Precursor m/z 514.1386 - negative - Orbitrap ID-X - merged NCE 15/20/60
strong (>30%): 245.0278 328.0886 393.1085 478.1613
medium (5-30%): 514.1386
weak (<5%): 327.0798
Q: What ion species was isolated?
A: [M+Cl]-
Q: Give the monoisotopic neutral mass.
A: 479.1700
Q: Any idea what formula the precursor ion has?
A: C23H25Cl2F3N5O-
Q: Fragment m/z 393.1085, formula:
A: C19H17ClF3N4-
Q: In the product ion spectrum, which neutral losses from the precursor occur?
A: ClH (hydrogen chloride) to 478.1613
Q: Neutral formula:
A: C23H25ClF3N5O
Q: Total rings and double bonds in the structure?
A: 12
Q: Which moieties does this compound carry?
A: aniline nitrogen; urea; benzene ring; pyrrolidine; aryl fluoride; aryl chloride
Q: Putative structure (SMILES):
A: CC(C)NC(=O)N1CCC(N=C2Nc3cc(F)ccc3N(CC(F)F)c3ccc(Cl)cc32)C1
Q: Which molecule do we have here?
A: NVS-PAK1-1
